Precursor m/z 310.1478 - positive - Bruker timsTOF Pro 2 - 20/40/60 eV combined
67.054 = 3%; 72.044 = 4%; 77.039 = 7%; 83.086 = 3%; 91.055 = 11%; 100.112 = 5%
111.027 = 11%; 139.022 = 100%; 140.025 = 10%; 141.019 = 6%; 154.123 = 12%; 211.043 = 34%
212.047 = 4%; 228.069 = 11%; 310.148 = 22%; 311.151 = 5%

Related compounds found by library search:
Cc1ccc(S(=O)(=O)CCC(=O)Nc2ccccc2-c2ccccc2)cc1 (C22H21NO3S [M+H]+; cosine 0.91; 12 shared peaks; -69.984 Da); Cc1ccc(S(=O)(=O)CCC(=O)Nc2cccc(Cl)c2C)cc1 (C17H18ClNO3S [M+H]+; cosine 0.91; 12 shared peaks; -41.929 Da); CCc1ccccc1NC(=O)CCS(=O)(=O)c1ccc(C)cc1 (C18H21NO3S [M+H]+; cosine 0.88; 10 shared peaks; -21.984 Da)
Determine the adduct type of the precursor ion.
[M+H]+
Top-ranked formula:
C16H23NO3S
Assign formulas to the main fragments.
228.069 C10H14NO3S+; 211.043 C10H11O3S+; 154.123 C9H16NO+; 139.022 C7H7OS+; 91.055 C7H7+
Diagnostic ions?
77.039 = phenyl
Functional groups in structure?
amide, sulfone, benzene ring
Propose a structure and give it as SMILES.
Cc1ccc(S(=O)(=O)CCC(=O)NC2CCCCC2)cc1
